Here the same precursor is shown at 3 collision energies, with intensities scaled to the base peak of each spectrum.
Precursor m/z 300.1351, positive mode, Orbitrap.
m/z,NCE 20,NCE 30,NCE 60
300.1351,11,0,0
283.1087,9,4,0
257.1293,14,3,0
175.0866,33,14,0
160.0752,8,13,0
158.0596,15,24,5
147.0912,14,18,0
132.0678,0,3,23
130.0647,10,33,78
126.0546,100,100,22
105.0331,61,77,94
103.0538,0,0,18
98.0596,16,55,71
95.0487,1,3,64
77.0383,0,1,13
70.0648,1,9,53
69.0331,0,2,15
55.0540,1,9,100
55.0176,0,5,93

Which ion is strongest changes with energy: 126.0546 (C6H8NO2+) at the low end, 55.0540 (C4H7+) at the high end.
{"adduct": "[M+H]+", "formula": "C16H17N3O3", "smiles": "Cc1noc(-c2ccccc2)c1NC(=O)C1CCNC(=O)C1"}
